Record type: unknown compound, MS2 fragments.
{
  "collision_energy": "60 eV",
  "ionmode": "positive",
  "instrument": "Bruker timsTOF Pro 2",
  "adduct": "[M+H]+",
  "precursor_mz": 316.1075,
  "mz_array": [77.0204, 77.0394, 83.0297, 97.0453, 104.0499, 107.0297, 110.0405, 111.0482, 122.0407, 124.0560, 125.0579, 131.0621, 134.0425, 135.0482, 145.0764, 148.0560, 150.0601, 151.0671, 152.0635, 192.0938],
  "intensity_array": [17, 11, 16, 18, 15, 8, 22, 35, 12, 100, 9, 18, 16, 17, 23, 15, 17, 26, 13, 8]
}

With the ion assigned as [M+H]+, the free molecule has mass 316.1075 - 1.0073 = 315.1002.
50 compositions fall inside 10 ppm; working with C14H13F4N3O (+2.4 ppm; RDBE 8).
Can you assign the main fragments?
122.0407 C4H6F2NO+, loss of C10H8F2N2
107.0297 C4H5F2O+, loss of C10H9F2N3
97.0453 C6H6F+, loss of C8H8F3N3O
77.0204 C3H3F2+, loss of C11H11F2N3O
Suggested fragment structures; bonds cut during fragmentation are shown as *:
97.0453 *c1ccccc1F
The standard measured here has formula C14H13F4N3O and structure Cc1cc(NC(=O)CCC(F)(F)F)n(-c2ccccc2F)n1.
